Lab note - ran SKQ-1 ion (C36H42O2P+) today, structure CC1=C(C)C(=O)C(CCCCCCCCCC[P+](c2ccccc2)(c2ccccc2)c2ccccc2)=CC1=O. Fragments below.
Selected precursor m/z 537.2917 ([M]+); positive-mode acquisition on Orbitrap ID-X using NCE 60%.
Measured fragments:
183.0356 ... 18, 185.0512 ... 21,
199.0667 ... 30, 262.0900 ... 100,
263.0976 ... 30, 275.0982 ... 63,
289.1139 ... 80, 345.1765 ... 17
